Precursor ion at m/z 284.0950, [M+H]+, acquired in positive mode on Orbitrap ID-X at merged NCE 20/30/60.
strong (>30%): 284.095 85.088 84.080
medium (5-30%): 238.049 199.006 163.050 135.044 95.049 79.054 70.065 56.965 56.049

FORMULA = C13H17NO4S
SMILES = Cc1ccc(S(=O)(=O)N2CCCCC2)cc1C(=O)O
